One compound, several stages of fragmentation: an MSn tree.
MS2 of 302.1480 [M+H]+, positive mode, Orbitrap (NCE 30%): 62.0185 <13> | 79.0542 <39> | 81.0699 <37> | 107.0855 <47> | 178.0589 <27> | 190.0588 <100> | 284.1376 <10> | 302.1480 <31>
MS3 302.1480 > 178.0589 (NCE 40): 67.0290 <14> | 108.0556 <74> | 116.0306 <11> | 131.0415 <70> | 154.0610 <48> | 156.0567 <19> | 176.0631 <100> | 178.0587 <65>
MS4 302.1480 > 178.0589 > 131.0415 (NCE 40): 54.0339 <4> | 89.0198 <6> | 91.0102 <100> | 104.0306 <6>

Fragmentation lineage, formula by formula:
C14H19F3N3O+ -(C8H12O)-> C6H7F3N3+ -(CH2FN)-> C5H5F2N2+
FORMULA	C14H18F3N3O
SMILES	Cc1cc(C(F)(F)F)nc(N2CCCC23CCOCC3)n1
